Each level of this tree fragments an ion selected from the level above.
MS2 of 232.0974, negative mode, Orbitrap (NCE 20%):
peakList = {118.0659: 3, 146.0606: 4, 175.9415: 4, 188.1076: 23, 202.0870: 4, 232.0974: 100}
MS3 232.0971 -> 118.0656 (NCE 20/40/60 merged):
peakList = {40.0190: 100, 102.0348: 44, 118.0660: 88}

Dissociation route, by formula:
C13H14NO3- -(C5H6O3)-> C8H8N-
ADDUCT	[M-H]-
FORMULA	C13H15NO3
SMILES	CC(c1ccccc1)N1CC(C(=O)O)CC1=O
